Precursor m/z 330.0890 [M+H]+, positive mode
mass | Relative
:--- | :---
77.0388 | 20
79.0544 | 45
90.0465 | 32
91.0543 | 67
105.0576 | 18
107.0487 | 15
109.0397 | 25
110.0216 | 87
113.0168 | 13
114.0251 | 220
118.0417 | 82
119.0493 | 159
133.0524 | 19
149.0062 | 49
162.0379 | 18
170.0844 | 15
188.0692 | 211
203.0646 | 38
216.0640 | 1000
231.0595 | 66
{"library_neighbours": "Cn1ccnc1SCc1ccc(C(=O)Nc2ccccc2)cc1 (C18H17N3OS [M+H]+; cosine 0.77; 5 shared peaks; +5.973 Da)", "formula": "C14H14F3N3OS", "fragments": "231.0595 C12H11N2OS+; 216.0640 C10H9F3NO+; 188.0692 C9H9F3N+; 149.0062 C8H5OS+; 119.0493 C8H7O+; 110.0216 C3H3F3N+; 91.0543 C7H7+; 79.0544 C6H7+", "groups": "amide, thioether, benzene ring, imidazole, trifluoromethyl", "smiles": "Cn1ccnc1SCc1cccc(C(=O)NCC(F)(F)F)c1", "instrument": "Bruker timsTOF Pro 2", "collision_energy": "40 eV", "ccs": "166.7"}
